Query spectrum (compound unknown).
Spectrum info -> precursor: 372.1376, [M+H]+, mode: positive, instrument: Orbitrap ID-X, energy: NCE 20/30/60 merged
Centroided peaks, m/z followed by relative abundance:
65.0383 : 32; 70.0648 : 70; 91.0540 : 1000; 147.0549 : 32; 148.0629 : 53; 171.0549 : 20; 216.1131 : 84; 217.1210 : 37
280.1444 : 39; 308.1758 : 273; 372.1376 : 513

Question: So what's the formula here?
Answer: C19H21N3O3S
Question: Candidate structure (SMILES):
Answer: c1ccc2nc(N3CCC(N(C)S(=O)(=O)Cc4ccccc4)C3)oc2c1
